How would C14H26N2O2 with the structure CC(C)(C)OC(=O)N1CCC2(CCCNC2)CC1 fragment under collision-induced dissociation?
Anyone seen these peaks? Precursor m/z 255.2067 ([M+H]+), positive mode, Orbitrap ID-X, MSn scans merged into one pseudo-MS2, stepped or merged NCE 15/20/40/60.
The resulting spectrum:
199.1440:100[C10H19N2O2+] 155.1541:48[C9H19N2+] 138.1276:20[C9H16N+] 67.0541:12[C5H7+] 44.0495:5[C2H6N+] 56.0494:5[C3H6N+] 55.0542:5[C4H7+] 110.0963:4[C7H12N+] 79.0541:4[C6H7+] 109.1011:4[C8H13+] 82.0650:4[C5H8N+] 124.1120:3[C8H14N+]
